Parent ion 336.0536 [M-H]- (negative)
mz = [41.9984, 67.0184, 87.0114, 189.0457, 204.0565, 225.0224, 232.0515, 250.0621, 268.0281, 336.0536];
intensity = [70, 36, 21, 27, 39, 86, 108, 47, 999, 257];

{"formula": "C18H12ClN3O2", "fragments": "268.0281 C14H7ClN3O-, 232.0515 C14H6N3O-, 225.0224 C13H6ClN2-, 204.0565 C13H6N3-, 41.9984 CNO-", "smiles": "O=C(Nc1ccc(Cl)c(-c2nc3ccccc3[nH]2)c1)c1ccco1", "instrument": "Orbitrap ID-X, MSn scans merged into one pseudo-MS2", "collision_energy": "NCE 20/40/45/60 merged"}
